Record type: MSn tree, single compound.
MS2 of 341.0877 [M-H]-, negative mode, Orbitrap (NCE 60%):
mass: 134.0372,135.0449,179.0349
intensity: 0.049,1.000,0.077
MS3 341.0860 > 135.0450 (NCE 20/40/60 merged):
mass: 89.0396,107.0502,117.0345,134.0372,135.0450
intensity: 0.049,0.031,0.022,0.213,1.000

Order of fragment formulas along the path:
C15H17O9- -(C7H10O7)-> C8H7O2-
1. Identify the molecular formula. C15H18O9
2. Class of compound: Organooxygen compounds / Carbohydrates and carbohydrate conjugates
3. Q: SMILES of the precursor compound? O=C(O)C=Cc1ccc(O)c(OC2OC(CO)C(O)C(O)C2O)c1
4. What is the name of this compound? Caffeic acid 3-glucoside
